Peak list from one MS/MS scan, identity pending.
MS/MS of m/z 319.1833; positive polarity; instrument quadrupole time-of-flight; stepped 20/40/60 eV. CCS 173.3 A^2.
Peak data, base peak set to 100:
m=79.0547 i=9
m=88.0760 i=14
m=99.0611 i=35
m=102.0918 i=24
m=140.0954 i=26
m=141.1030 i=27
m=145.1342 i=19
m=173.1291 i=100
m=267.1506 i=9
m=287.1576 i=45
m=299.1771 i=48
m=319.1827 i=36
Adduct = [M+H]+
Precursor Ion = C15H25F2N2O3+
Formula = C15H24F2N2O3
Rdbe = 4
Groups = amide, lactam, methoxy
Smiles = COCCN1CCCN(C(=O)C2CCC(F)(F)CC2)CC1=O
